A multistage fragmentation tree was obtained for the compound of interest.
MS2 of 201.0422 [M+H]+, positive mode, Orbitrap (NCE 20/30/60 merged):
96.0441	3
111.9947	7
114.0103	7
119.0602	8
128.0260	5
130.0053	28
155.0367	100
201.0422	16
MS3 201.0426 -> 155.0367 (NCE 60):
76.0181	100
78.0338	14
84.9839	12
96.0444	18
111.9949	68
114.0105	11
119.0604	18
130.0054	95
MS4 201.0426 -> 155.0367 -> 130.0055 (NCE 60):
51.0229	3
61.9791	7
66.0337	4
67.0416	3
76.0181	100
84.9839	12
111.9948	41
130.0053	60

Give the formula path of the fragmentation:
C8H10ClN2O2+ -(CH2O2)-> C7H8ClN2+
Formula: C8H9ClN2O2
Smiles: O=C(O)CN(C)c1ccc(Cl)cn1
Name: 2-[(5-chloropyridin-2-yl)(methyl)amino]acetic acid
